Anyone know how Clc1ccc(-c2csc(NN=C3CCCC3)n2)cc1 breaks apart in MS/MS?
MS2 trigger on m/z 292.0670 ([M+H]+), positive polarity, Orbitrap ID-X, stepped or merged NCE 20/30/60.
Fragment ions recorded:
strong (>30%): 84.0807 167.9799 174.0251 208.9942
medium (5-30%): 67.0542 82.0651 83.0729 114.0372 138.0107 210.0019 211.0098 292.0682
